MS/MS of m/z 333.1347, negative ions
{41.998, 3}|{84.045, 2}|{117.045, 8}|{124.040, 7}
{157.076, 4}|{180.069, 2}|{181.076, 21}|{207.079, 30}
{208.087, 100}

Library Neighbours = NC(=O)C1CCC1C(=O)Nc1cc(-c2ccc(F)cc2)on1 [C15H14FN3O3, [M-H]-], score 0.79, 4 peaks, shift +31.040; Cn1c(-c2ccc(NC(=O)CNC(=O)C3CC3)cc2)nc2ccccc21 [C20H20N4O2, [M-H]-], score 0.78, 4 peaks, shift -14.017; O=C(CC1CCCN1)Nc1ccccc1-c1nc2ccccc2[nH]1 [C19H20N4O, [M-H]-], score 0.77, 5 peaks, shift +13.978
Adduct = [M-H]-
Formula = C19H18N4O2
Precursor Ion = C19H17N4O2-
Smiles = O=C(CNC(=O)C1CC1)Nc1ccc(-n2cnc3ccccc32)cc1
Instrument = Orbitrap ID-X
Collision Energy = 60% (normalized)
